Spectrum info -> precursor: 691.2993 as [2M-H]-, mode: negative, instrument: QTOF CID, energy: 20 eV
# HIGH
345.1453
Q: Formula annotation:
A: C18H22N2O5
Q: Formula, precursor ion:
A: C36H43N4O10-
Q: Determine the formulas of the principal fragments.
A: 345.1453 C18H21N2O5-
Q: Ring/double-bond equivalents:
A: 9
